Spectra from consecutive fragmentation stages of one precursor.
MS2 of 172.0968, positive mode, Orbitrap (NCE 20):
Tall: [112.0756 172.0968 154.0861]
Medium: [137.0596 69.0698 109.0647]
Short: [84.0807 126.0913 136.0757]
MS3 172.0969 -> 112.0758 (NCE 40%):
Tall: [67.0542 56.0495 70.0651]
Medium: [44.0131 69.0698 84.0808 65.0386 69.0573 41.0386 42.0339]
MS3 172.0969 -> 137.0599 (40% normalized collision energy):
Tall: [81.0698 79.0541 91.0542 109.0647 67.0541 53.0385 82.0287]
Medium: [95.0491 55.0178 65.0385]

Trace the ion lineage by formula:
C8H14NO3+ -(C2H4O2)-> C6H10NO+
C8H14NO3+ -(H5NO)-> C8H9O2+
ADDUCT	[M+H]+
FORMULA	C8H13NO3
NAME	2-(7-oxoazepan-2-yl)acetic acid
SMILES	O=C(O)CC1CCCCC(=O)N1
